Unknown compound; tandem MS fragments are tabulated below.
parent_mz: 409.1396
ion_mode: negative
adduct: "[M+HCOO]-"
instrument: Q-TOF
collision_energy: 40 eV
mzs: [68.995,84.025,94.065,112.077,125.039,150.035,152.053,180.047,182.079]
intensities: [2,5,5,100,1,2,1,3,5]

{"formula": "C16H20F4N2O3", "smiles": "FC(F)(F)C1CN(C(=O)NCc2ccc(CO)c(F)c2)CC(C)(C)O1"}
